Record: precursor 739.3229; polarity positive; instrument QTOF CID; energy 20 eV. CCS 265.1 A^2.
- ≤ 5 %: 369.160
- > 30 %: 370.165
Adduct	[2M+H]+
Formula	C21H23NO5
Fragments	370.165 C21H24NO5+
